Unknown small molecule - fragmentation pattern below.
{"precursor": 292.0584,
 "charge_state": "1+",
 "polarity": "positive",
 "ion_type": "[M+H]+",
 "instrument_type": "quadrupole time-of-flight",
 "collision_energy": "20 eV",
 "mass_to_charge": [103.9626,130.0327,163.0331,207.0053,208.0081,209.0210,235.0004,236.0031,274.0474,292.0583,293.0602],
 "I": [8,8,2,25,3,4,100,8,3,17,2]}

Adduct [M+H]+ -> M = 292.0584 - 1.0073 = 291.0511 Da
Considering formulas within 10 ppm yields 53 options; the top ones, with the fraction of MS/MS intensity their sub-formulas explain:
C8H16F2NO4PS +1.9 ppm, 88%
C7H12F3N3O4S +3.6 ppm, 88%
C13H13N3OS2 +3.8 ppm, 92%
C12H15ClFNO2S +5.2 ppm, 87%
Taking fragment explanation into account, C13H13N3OS2 ranks highest (+3.8 ppm; RDBE 9).
Fragment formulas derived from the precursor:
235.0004 C10H7N2OS2+, loss of C3H7N
209.0210 C9H9N2S2+, loss of C4H5NO
207.0053 C9H7N2S2+, loss of C4H7NO
130.0327 C5H8NOS+, loss of C8H6N2S
Identified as C=CCNC(=O)CSc1nc(-c2ccccc2)ns1 (molecular formula C13H13N3OS2).
